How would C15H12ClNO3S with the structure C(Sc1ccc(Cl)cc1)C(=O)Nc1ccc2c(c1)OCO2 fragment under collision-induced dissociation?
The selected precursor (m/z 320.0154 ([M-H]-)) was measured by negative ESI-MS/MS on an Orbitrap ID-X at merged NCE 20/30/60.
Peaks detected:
320.014 ... 74 C15H11ClNO3S-
246.032 ... 5
192.996 ... 14 C9H5O3S-
182.967 ... 24 C8H4ClOS-
165.001 ... 3 C8H5O2S-
156.988 ... 100 C7H6ClS-
142.972 ... 99 C6H4ClS-
137.006 ... 4
136.040 ... 3 C7H6NO2-
126.011 ... 3
111.000 ... 4 C6H4Cl-
70.995 ... 11
